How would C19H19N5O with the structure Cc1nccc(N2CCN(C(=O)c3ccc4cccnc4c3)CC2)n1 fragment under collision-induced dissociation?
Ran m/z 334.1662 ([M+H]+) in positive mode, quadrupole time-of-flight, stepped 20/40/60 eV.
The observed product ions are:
- 101.039(0.04)
- 128.050(0.56)
- 154.066(0.02)
- 156.045(0.64)
- 181.077(0.02)
- 225.103(0.04)
- 334.168(1.00)
CCS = 174.5
